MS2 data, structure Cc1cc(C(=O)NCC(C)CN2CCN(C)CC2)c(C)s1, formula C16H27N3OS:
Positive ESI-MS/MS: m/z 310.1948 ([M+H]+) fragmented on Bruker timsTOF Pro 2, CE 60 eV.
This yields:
peak_mz 77.039, rel_int 7 / peak_mz 78.046, rel_int 4 / peak_mz 111.027, rel_int 28 / peak_mz 139.021, rel_int 100
